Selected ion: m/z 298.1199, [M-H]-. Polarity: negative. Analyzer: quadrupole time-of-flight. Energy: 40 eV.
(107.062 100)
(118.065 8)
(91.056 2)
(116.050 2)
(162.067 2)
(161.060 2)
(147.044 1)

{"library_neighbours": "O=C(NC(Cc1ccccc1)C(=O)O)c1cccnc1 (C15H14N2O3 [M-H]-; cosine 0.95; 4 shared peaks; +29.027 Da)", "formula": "C16H17N3O3", "smiles": "Cc1ncc(C(=O)NC(Cc2ccccc2)C(=O)O)c(C)n1", "name": "(2R)-2-[(2,4-dimethylpyrimidin-5-yl)formamido]-3-phenylpropanoic acid"}
